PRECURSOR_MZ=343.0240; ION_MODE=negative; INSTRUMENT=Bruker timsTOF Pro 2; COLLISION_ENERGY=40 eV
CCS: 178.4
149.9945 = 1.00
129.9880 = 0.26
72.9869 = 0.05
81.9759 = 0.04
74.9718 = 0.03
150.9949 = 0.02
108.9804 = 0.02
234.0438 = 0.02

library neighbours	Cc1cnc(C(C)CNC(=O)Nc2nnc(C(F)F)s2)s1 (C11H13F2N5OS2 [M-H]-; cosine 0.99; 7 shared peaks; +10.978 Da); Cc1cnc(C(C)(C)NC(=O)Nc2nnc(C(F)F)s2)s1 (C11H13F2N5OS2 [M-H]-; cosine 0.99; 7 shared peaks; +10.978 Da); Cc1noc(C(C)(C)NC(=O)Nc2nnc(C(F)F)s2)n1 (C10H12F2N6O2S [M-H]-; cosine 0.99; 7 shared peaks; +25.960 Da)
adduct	[M-H]-
neutral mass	344.0310
formula	C13H11ClF2N4OS
fragments	149.9945 C3H2F2N3S-; 129.9880 C3HFN3S-
smiles	O=C(Nc1nnc(C(F)F)s1)NC1CCc2cc(Cl)ccc21
